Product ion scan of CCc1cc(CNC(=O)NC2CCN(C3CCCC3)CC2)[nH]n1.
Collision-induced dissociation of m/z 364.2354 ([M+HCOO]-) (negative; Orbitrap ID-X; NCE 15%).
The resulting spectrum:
- tall [30-100%]: 44.9977 318.2299 [C17H28N5O-]
- medium [5-30%]: 124.0876 [C6H10N3-]
- short [0-5%]: 364.2357
